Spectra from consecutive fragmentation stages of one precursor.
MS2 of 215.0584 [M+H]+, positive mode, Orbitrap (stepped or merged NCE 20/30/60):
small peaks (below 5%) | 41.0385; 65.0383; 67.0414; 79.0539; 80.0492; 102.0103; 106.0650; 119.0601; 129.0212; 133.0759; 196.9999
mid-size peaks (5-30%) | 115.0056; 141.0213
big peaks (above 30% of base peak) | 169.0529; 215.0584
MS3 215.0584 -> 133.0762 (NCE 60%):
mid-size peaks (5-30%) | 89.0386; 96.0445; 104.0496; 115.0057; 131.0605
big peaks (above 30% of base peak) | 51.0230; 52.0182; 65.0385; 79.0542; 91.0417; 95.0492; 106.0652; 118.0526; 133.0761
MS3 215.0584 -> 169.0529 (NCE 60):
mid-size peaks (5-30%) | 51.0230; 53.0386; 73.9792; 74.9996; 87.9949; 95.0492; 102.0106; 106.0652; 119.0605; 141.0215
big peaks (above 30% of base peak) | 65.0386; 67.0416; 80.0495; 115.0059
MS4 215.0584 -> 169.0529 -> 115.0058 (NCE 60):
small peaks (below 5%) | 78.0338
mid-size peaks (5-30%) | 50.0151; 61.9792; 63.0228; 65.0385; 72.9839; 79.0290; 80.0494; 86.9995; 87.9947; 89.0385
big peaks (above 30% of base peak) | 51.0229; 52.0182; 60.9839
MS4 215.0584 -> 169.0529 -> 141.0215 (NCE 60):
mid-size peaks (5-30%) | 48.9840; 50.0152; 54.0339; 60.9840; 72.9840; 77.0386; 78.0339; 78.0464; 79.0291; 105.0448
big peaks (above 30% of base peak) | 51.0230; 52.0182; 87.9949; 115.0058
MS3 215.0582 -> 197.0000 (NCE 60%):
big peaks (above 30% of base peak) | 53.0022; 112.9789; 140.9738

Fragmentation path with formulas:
C9H12ClN2O2+ -(CH3ClO2)-> C8H9N2+
C9H12ClN2O2+ -(CH2O2)-> C8H10ClN2+ -(C4H6)-> C4H4ClN2+
C9H12ClN2O2+ -(CH2O2)-> C8H10ClN2+ -(C2H4)-> C6H6ClN2+
{"formula": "C9H11ClN2O2", "smiles": "CC(C(=O)O)n1cc(Cl)c(C2CC2)n1"}
